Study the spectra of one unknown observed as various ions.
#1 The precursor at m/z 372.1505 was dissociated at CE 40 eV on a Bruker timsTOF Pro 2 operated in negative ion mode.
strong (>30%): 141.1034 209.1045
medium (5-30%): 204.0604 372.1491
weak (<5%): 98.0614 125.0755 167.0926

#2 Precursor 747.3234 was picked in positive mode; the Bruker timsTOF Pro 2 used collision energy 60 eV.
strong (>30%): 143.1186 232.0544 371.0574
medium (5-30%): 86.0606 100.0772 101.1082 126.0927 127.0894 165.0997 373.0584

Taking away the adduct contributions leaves 373.1578 from 372.1505 as [M-H]-; 373.1581 from 747.3234 as [2M+H]+.
Which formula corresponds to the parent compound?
C18H23N5O2S
Fragment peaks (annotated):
from the [M-H]- precursor, 204.0604 C10H10N3S-; 141.1034 C7H13N2O-; 98.0614 C5H8NO-
Give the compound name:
4-acetyl-N-[5-(3,5-dimethylphenyl)-1,3,4-thiadiazol-2-yl]-2-methylpiperazine-1-carboxamide
Please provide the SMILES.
Cc1cc(C)cc(-c2nnc(NC(=O)N3CCN(C(C)=O)CC3C)s2)c1
